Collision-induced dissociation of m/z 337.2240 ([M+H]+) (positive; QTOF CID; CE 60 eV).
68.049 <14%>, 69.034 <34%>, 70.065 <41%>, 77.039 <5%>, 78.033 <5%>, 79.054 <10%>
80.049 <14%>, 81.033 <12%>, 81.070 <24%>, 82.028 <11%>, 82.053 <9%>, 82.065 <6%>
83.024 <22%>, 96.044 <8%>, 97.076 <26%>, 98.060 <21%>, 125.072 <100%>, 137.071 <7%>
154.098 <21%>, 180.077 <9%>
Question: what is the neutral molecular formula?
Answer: C17H28N4O3
Question: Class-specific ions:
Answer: 70.065 = pyrrolinium (proline/pyrrolidine immonium)
Question: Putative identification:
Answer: 3-(3-methyl-1,2,4-oxadiazol-5-yl)-N-{[2-(propan-2-yl)oxan-4-yl]methyl}pyrrolidine-1-carboxamide
Question: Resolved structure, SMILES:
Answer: Cc1noc(C2CCN(C(=O)NCC3CCOC(C(C)C)C3)C2)n1
